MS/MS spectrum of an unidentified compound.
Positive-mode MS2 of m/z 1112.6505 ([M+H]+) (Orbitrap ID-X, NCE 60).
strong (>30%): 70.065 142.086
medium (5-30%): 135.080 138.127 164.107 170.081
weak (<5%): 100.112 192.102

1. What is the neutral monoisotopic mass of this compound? 1111.6417
2. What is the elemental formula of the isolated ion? C57H90N7O15+
3. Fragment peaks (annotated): 170.081 C8H12NO3+; 142.086 C7H12NO2+; 70.065 C4H8N+
4. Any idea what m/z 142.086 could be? C7H12NO2+
5. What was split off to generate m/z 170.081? C49H78N6O12
6. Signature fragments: 70.065 = pyrrolinium (proline/pyrrolidine immonium)
7. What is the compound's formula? C57H89N7O15
8. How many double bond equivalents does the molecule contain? 17
9. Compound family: Organic acids and derivatives / Peptidomimetics
10. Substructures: lactone; amide; lactam; ketone; alcohol; methoxy; benzene ring
11. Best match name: Didemnin B
12. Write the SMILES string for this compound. CCC(C)C1NC(=O)C(NC(=O)C(CC(C)C)N(C)C(=O)C2CCCN2C(=O)C(C)O)C(C)OC(=O)C(Cc2ccc(OC)cc2)N(C)C(=O)C2CCCN2C(=O)C(CC(C)C)NC(=O)C(C)C(=O)C(C(C)C)OC(=O)CC1O
13. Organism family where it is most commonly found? Didemnidae
